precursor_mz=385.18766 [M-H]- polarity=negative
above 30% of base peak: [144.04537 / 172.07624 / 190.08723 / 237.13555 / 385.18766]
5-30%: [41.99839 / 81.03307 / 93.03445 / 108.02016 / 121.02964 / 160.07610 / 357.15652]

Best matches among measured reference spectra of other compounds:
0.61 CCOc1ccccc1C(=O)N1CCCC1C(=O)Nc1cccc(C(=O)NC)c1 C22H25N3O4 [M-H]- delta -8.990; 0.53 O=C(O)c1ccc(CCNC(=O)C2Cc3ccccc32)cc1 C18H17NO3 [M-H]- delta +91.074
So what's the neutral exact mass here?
386.1954
Neutral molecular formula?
C20H26N4O4
Total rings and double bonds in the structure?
10
Structure, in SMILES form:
CCOc1ccccc1C(=O)N1CCCC1C(=O)Nc1cnn(CCOC)c1
MS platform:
Orbitrap ID-X, MSn scans merged into one pseudo-MS2
Which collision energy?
merged NCE 20/30/40/60
